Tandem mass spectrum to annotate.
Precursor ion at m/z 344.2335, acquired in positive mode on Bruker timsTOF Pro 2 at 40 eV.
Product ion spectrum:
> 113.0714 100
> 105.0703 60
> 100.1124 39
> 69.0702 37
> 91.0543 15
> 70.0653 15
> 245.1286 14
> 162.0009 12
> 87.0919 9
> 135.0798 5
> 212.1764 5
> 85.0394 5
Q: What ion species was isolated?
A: [M+H]+
Q: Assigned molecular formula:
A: C20H29N3O2
Q: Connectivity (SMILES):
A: CN(CC1CCC1)C(=O)NC1CCN(C(=O)CCc2ccccc2)C1
